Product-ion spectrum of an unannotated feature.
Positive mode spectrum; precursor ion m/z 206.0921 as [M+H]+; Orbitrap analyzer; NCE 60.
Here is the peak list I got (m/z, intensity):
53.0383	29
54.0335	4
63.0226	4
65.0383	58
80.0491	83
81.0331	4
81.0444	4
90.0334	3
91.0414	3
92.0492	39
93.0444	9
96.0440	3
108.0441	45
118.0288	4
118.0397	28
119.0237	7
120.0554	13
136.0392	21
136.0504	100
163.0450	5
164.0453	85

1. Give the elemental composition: C10H11N3O2
2. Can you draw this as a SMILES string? CC(C)n1ncc2cc(C(=O)O)cnc21
3. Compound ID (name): 1-isopropyl-1H-pyrazolo[3,4-b]pyridine-5-carboxylic acid
